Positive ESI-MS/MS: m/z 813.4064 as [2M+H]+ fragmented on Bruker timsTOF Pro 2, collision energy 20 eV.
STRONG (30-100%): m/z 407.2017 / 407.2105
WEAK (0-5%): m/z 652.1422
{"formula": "C23H26N4O3", "rdbe": "13"}
